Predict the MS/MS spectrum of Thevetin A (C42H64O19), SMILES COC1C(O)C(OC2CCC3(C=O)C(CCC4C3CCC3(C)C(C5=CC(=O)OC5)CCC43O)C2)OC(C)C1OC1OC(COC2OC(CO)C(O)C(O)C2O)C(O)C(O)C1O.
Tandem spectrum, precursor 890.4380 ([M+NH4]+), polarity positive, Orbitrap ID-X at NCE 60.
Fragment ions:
- +++ (30-100%): 85.0281 [C4H5O2+] 83.0488 [C5H7O+]
- ++ (5-30%): 97.0285 [C5H5O2+] 85.0645 [C5H9O+] 71.0489 [C4H7O+] 69.0333 [C4H5O+]
